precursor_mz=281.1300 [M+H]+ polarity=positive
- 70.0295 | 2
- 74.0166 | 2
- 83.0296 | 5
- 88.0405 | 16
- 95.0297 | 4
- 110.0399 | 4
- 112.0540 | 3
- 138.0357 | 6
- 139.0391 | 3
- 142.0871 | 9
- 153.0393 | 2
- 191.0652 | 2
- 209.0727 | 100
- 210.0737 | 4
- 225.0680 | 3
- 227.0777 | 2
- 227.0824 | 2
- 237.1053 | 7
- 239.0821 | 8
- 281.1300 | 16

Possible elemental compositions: C15H21O3P (-0.4 ppm), C14H17FN2O3 (+1.4 ppm), C8H18FN6O2P (+5.1 ppm), C9H17F5N2O2 (+6.1 ppm), C7H20N8S2 (-9.0 ppm); 24 CHNOPSFCl formulas within 10 ppm
Provide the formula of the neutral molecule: C14H17FN2O3
What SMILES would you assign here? C1(C)CCOCCN1C(=O)C(=O)Nc1cccc(F)c1
Instrument: Bruker timsTOF Pro 2
Which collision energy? stepped 20/40/60 eV
Collision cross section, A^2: 162.0
